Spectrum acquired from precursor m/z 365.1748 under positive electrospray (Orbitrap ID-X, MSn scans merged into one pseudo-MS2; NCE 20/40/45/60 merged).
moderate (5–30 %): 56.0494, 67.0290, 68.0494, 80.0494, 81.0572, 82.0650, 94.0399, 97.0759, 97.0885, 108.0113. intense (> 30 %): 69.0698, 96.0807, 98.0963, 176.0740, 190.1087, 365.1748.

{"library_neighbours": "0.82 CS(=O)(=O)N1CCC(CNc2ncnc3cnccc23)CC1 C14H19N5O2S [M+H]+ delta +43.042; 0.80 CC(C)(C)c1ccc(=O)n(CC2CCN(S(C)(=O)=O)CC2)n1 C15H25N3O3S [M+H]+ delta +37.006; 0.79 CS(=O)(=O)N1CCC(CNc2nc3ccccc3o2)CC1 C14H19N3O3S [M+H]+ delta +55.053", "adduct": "[M+H]+", "neutral_mass": "364.1681", "candidate_formulas": "C16H24N6O2S (-1.7 ppm), C15H28N2O6S (+2.0 ppm), C17H30Cl2N2O2 (-2.5 ppm), C18H33ClOS2 (+3.8 ppm), C12H26F2N2O8 (+4.9 ppm); 36 CHNOPSFCl formulas within 5 ppm", "formula": "C16H24N6O2S", "fragments": "190.1087 C9H12N5+, 176.0740 C7H14NO2S+, 98.0963 C6H12N+, 96.0807 C6H10N+, 69.0698 C5H9+", "smiles": "Cc1cc(C)n(-c2ccnc(NC3CCN(S(C)(=O)=O)CC3C)n2)n1"}
